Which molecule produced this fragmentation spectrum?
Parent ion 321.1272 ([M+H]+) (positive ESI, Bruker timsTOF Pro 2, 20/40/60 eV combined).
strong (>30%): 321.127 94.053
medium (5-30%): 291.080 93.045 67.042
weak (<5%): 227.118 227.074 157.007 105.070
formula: C16H20N2O3S
smiles: COc1ccc(S(=O)(=O)Nc2cccnc2)cc1C(C)(C)C
